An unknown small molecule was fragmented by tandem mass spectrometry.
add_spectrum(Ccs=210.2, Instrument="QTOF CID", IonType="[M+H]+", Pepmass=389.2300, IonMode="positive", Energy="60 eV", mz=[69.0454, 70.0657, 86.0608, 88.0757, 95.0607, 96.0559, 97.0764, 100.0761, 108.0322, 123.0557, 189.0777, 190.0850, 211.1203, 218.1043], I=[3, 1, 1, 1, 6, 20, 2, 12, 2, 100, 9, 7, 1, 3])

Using [M+H]+, the arithmetic 389.2300 - 1.0073 gives 388.2227 Da for M.
Taking C19H28N6O3 from the 63 candidates at 10 ppm (+1.1 ppm error, RDBE 9).
Identify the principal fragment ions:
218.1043 C10H12N5O+, loss of C9H17NO2
189.0777 C9H9N4O+, loss of C10H20N2O2
123.0557 C6H7N2O+, loss of C13H22N4O2
100.0761 C5H10NO+, loss of C14H19N5O2; methylene-morpholinium
96.0559 C4H6N3+, loss of C15H23N3O3
95.0607 C5H7N2+, loss of C14H22N4O3
69.0454 C3H5N2+, loss of C16H24N4O3
Observed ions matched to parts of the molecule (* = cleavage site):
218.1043 *Cn1cc(NC(=O)c2cnn(*)c2CC)cn1
123.0557 *C(=O)c1cnn(*)c1CC
96.0559 *Cn1cc(N*)cn1
95.0607 *c1cnn(*)c1CC
Candidate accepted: CCc1c(C(=O)Nc2cnn(CC(=O)N3CCOCC3)c2)cnn1C(C)(C)C, C19H28N6O3.
